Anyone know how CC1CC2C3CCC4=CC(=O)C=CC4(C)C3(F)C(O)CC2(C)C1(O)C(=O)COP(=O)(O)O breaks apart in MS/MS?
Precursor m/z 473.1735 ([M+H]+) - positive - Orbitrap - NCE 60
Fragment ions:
strong (>30%): 91.0540 [C7H7+] 98.9840 [H4O4P+] 105.0697 [C8H9+] 119.0854 [C9H11+] 121.0646 [C8H9O+] 135.0803 [C9H11O+] 143.0854 [C11H11+] 147.0804 [C10H11O+] 159.0803 [C11H11O+] 171.0806 [C12H11O+] 185.0957 [C13H13O+] 222.1036 [C16H14O+]
